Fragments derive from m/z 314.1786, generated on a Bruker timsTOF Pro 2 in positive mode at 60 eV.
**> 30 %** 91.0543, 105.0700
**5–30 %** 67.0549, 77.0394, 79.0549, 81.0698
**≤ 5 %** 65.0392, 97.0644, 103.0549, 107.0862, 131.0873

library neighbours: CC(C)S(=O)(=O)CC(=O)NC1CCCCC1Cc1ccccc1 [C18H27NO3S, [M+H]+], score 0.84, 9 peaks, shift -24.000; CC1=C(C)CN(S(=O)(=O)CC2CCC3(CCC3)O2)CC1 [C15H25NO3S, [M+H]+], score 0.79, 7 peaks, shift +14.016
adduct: [M+H]+
neutral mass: 313.1712
formula: C16H27NO3S
fragments: 107.0862 C8H11+; 105.0700 C8H9+; 91.0543 C7H7+; 81.0698 C6H9+; 79.0549 C6H7+; 77.0394 C6H5+; 67.0549 C5H7+; 65.0392 C5H5+
rdbe: 4
smiles: O=C(NCC1CCCCS1(=O)=O)C1CC1C1CCCCC1
